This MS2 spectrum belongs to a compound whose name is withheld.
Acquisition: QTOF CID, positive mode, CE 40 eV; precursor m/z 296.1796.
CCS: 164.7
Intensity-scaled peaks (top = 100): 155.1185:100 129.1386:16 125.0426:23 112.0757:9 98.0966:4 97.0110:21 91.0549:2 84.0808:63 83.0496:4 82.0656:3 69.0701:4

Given [M+H]+, one obtains M = 296.1796 - 1.0073 = 295.1723 Da.
Elemental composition C15H25N3OS (+1.7 ppm, RDBE 5), picked from 16 formulas within 10 ppm.
Taking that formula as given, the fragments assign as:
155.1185 C8H15N2O+, loss of C7H11NS
129.1386 C7H17N2+, loss of C8H9NOS
125.0426 C7H9S+, loss of C8H17N3O
112.0757 C6H10NO+, loss of C9H16N2S
98.0966 C6H12N+, loss of C9H14N2OS
97.0110 C5H5S+, loss of C10H21N3O
84.0808 C5H10N+, loss of C10H16N2OS
Substructure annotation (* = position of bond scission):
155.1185 *C(=O)N1CCC(CN(C)C)C1
129.1386 *N1CCC(CN(C)C)C1
125.0426 *CC(C)c1cccs1
112.0757 *CC1CCN(C(*)=O)C1
Solution: 3-[(dimethylamino)methyl]-N-[2-(thiophen-2-yl)propyl]pyrrolidine-1-carboxamide (C15H25N3OS), SMILES CC(CNC(=O)N1CCC(CN(C)C)C1)c1cccs1.
